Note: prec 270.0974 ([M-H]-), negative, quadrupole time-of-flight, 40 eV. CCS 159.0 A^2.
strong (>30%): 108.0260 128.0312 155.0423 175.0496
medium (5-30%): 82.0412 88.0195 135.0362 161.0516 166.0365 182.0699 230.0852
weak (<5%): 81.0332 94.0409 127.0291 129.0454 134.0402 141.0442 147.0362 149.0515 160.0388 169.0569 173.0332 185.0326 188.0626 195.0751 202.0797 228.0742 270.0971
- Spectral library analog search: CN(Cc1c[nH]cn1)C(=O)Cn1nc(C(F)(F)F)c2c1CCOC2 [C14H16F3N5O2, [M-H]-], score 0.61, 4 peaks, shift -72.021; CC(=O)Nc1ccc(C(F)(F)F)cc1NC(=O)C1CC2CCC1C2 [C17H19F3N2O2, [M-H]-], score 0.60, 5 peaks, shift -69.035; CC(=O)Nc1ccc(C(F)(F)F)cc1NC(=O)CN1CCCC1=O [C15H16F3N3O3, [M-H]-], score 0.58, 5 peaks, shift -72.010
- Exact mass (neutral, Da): 271.1045
- Possible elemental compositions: C7H18ClN5O4 (-0.2 ppm), C11H12F3N5 (+0.7 ppm), C10H19F2NO3S (-2.6 ppm), C13H13N5O2 (-8.3 ppm); 19 CHNOPSFCl formulas within 10 ppm
- What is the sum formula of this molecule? C11H12F3N5
- Report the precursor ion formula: C11H11F3N5-
- Main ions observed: 230.0852 C11H9FN5-, 175.0496 C7H6F3N2-, 161.0516 C9H6FN2-, 155.0423 C7H5F2N2-, 135.0362 C7H4FN2-, 128.0312 C6H4F2N-, 88.0195 C6H2N-, 82.0412 C3H4N3-
- Suggested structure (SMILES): Cc1cc(C(F)(F)F)cnc1NCCc1c[nH]nn1
